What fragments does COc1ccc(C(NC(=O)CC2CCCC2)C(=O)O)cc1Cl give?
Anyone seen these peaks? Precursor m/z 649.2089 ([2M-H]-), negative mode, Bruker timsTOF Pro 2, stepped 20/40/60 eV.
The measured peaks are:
# ABUNDANT, above 30% of base peak
280.111, 324.100, 154.006
# LESS ABUNDANT, 5-30%
216.139, 244.132
Collision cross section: 253.8
